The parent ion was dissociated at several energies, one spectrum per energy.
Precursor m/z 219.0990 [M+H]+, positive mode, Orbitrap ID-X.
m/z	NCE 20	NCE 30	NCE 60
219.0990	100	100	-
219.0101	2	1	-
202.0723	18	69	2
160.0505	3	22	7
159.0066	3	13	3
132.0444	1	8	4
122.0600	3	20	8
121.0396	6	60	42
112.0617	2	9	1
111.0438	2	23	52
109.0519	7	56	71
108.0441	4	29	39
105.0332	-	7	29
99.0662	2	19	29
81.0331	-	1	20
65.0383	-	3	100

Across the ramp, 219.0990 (C9H11N6O+) is the base peak at the low end and 65.0383 (C5H5+) at the high end.
FRAGMENTS	202.0723 C9H8N5O+; 121.0396 C6H5N2O+; 99.0662 C3H7N4+; 65.0383 C5H5+
FORMULA	C9H10N6O
SMILES	Nc1n[nH]c(N)c1N=Nc1ccc(O)cc1
